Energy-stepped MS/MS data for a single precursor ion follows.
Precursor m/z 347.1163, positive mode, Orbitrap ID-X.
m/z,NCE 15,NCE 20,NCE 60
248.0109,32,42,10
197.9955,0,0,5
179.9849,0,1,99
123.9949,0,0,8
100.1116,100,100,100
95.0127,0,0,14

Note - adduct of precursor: [M+H]+. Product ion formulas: 248.0109 C12H7ClNO3+; 179.9849 C8H3ClNO2+; 100.1116 C6H14N+; 95.0127 C5H3O2+. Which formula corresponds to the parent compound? C18H19ClN2O3. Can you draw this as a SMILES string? CC1CCN(C(=O)c2cc(Cl)ccc2NC(=O)c2ccco2)CC1.
